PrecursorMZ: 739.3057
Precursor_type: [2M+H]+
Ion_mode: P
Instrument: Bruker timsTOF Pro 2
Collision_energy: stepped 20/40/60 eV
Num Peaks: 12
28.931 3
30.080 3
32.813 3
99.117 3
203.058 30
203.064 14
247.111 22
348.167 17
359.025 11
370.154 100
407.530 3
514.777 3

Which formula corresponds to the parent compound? C20H20FN3O3
Deduced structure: Cc1ccc(C2COCCN2C(=O)c2cnn(-c3ccccc3F)c2C)o1
